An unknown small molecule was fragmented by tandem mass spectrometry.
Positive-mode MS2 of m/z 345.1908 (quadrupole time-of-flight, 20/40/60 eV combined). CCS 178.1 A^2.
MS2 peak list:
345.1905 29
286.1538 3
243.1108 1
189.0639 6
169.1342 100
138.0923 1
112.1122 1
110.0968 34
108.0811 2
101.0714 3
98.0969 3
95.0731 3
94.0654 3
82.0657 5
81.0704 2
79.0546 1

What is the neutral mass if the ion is [M+H]+? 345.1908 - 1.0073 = 344.1835 Da.
10 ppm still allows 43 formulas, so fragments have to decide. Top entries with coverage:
C16H23F3N4O +3.3 ppm, 99%
C14H20N10O +4.0 ppm, 99%
C13H24N6O5 +7.9 ppm, 99%
Coverage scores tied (C16H23F3N4O, C14H20N10O); formula set to C16H23F3N4O (+3.3 ppm, RDBE 6).
Reading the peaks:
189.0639 C8H8F3N2+, loss of C8H16N2O
169.1342 C9H17N2O+, loss of C7H7F3N2
110.0968 C7H12N+, loss of C9H12F3N3O
101.0714 C4H9N2O+, loss of C12H15F3N2
82.0657 C5H8N+, loss of C11H16F3N3O
Identification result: N-methyl-2-[4-({methyl[4-(trifluoromethyl)pyridin-2-yl]amino}methyl)piperidin-1-yl]acetamide (C16H23F3N4O) with SMILES CNC(=O)CN1CCC(CN(C)c2cc(C(F)(F)F)ccn2)CC1.
